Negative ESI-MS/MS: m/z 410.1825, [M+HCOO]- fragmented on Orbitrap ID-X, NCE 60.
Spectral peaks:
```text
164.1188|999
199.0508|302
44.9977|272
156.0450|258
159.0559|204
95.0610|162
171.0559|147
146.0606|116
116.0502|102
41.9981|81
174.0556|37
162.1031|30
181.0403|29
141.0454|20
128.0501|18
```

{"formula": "C20H23N5O2", "smiles": "Cc1cc(C2CCCN(C(=O)Cn3cc(C(N)=O)c4ccccc43)C2)n[nH]1"}
